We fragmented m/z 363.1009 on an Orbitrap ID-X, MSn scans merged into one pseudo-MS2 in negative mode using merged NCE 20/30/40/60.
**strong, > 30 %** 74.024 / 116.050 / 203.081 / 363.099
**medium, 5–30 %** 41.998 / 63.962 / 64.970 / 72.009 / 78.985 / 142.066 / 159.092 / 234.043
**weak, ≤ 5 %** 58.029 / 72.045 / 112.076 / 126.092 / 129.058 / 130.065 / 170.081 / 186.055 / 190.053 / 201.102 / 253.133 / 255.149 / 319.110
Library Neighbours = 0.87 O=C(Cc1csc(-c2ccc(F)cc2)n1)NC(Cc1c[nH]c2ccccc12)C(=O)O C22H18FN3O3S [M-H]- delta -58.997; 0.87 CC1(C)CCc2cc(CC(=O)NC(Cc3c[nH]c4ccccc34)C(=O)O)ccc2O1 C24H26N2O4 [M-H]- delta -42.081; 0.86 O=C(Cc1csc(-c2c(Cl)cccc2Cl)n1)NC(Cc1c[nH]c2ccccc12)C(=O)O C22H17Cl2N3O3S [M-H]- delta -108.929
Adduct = [M-H]-
Candidate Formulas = C12H27Cl2N2O4P (-1.0 ppm), C17H20N2O5S (-3.1 ppm), C15H19F3N2O3S (+3.6 ppm), C9H22ClFN6O4S (-3.9 ppm), C11H18F2N8S2 (+4.9 ppm); 63 CHNOPSFCl formulas within 5 ppm
Formula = C17H20N2O5S
Diagnostic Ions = 74.024 = glycinate, 41.998 = cyanate
Smiles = O=C(CC1CCS(=O)(=O)C1)NC(Cc1c[nH]c2ccccc12)C(=O)O
